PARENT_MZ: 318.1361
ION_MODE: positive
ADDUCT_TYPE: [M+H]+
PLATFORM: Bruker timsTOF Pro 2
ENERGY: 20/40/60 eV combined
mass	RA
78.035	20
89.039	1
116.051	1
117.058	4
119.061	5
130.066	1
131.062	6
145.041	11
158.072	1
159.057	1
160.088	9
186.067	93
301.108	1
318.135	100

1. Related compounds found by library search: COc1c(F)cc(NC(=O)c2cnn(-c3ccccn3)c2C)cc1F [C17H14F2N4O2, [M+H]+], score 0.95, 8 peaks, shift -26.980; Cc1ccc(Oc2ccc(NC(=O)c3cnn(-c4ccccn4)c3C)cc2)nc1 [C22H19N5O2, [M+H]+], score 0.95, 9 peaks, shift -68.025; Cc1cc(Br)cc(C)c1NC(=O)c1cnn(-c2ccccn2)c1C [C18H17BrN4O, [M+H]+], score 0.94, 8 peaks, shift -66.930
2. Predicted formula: C18H15N5O
3. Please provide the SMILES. c1(C)c(C(=O)Nc2cccc(C#N)c2C)cnn1-c1ccccn1
4. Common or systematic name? N-(3-cyano-2-methylphenyl)-5-methyl-1-(pyridin-2-yl)-1H-pyrazole-4-carboxamide
